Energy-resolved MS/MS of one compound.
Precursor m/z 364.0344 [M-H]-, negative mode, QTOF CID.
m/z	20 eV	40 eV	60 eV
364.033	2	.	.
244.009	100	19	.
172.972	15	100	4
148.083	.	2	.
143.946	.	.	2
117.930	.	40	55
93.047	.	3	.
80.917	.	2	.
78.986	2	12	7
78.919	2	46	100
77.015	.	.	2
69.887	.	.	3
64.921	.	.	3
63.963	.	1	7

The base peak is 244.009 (C8H11BrN3O-) when the collision energy is low and 78.919 (Br-) when it is high.
Deduce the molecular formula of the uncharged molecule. C12H20BrN3O3S. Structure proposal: CCc1n[nH]c(C(=O)N(CC)C(C)CS(C)(=O)=O)c1Br.
